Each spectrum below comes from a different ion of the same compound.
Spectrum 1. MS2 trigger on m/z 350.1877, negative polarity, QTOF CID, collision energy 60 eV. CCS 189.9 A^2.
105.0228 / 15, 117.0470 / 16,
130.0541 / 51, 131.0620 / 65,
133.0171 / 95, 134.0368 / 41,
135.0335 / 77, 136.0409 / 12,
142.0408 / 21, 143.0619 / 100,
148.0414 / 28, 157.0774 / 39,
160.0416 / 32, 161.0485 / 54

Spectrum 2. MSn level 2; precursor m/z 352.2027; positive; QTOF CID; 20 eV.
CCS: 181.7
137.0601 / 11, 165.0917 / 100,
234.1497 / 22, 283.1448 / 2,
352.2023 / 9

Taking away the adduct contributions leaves 351.1950 from 350.1877 as [M-H]-; 351.1954 from 352.2027 as [M+H]+.
Formula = C21H25N3O2
Fragments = from the [M+H]+ precursor, 234.1497 C14H20NO2+; 165.0917 C10H13O2+; 137.0601 C8H9O2+
Smiles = c1(OC)cc(CN2CCCC2c2nc3ccccc3[nH]2)ccc1OCC
